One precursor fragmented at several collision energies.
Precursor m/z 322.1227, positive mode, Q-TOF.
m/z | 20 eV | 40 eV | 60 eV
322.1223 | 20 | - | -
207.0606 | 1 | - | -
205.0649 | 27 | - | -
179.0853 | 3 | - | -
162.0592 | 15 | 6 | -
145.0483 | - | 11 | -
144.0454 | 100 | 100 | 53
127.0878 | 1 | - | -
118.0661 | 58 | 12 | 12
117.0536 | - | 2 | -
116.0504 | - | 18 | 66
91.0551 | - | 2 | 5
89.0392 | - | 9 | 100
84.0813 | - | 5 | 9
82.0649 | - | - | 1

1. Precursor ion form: [M+H]+
2. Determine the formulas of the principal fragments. 162.0592 C6H12NO2S+; 144.0454 C9H6NO+; 118.0661 C8H8N+; 116.0504 C8H6N+
3. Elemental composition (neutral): C15H19N3O3S
4. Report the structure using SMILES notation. CS(=O)(=O)N1CCCC(NC(=O)c2cc3ccccc3[nH]2)C1
